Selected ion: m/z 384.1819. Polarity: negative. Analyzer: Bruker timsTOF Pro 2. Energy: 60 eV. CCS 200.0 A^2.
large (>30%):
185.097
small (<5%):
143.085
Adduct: [M-H]-
Neutral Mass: 385.1889
Candidate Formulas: C22H27NO5 (+0.7 ppm), C15H24F5N5O (-2.4 ppm), C15H30ClF2N5S (+3.4 ppm), C15H27ClF3N5O (+9.2 ppm); 63 CHNOPSFCl formulas within 10 ppm
Formula: C22H27NO5
Fragments: 185.097 C13H13O-; 143.085 C11H11-
Smiles: c1(C(C)C)cccc(-c2ccc(C(=O)N(CCC(=O)O)C3CCOCC3)o2)c1
Name: 3-[N-(oxan-4-yl)-1-{5-[3-(propan-2-yl)phenyl]furan-2-yl}formamido]propanoic acid
